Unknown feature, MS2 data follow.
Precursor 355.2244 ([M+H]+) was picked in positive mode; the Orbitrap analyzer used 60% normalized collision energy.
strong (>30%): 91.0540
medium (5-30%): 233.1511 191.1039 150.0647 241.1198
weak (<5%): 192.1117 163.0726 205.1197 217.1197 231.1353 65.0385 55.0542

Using [M+H]+, the arithmetic 355.2244 - 1.0073 gives 354.2171 Da for M.
19 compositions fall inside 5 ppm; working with C19H26N6O (+0.9 ppm; RDBE 10).
Fragment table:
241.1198 C12H13N6+, loss of C7H14O
233.1511 C11H17N6+, loss of C8H10O
192.1117 C8H12N6+, loss of C11H15O
191.1039 C8H11N6+, loss of C11H16O
91.0540 C7H7+, loss of C12H20N6O; benzyl/tropylium
Answer: roscovitine; C19H26N6O; CCC(CO)Nc1nc(NCc2ccccc2)c2ncn(C(C)C)c2n1
Be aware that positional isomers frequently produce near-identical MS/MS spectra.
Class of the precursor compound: Purines and purine derivatives
